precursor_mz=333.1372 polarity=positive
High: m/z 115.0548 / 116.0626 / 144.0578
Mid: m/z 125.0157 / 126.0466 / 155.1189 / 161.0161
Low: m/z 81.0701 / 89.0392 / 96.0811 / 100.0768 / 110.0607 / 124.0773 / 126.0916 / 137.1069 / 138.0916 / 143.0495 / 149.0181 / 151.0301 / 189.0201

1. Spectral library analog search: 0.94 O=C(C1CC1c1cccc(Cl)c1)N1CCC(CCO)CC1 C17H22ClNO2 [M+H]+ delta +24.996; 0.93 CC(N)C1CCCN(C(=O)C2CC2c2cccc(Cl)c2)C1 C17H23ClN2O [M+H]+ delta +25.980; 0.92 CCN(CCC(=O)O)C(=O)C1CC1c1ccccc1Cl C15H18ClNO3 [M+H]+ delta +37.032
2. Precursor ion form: [M+H]+
3. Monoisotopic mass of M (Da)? 332.1292
4. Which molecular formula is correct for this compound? C18H21ClN2O2
5. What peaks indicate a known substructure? 125.0157 = chlorobenzyl
6. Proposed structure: CN1CC2C(CCCN2C(=O)C2CC2c2cccc(Cl)c2)C1=O
7. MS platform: Bruker timsTOF Pro 2
8. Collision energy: 60 eV
9. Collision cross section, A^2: 187.2
